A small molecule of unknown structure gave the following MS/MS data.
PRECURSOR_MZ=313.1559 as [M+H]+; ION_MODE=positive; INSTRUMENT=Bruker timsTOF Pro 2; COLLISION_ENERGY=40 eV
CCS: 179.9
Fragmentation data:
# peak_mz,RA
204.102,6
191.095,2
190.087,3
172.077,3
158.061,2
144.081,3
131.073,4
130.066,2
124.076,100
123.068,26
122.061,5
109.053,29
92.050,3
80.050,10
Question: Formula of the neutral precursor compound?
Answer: C18H20N2O3
Question: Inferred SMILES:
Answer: COc1cncc(CN2CCCc3c(C(=O)OC)cccc32)c1
